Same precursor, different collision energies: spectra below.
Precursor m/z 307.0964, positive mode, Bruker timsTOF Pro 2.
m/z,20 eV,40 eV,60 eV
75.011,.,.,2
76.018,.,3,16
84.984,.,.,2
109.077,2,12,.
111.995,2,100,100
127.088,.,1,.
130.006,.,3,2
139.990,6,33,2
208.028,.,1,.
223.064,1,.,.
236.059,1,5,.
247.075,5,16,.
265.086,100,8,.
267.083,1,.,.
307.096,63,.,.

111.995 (C5H3ClN+) becomes the base peak at high energy, while 265.086 (C12H14ClN4O+) holds that role at low energy.
{"adduct": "[M+H]+", "fragments": "265.086 C12H14ClN4O+, 247.075 C12H12ClN4+, 139.990 C6H3ClNO+, 111.995 C5H3ClN+, 109.077 C6H9N2+, 76.018 C5H2N+", "formula": "C14H15ClN4O2", "smiles": "Cc1nc(C2CCCN(C(=O)c3ccc(Cl)cn3)C2)no1"}
